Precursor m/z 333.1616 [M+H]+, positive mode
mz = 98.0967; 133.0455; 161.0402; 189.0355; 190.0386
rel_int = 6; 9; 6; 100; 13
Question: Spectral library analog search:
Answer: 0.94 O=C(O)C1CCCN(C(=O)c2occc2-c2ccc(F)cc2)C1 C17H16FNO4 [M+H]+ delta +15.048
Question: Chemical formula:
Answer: C18H21FN2O3
Question: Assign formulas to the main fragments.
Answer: 189.0355 C11H6FO2+; 133.0455 C9H6F+; 98.0967 C6H12N+
Question: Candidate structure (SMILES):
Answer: CN(C)CC1(O)CCN(C(=O)c2occc2-c2ccc(F)cc2)C1
Question: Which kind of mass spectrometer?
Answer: Bruker timsTOF Pro 2
Question: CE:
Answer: 40 eV
Question: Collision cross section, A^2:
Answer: 171.9
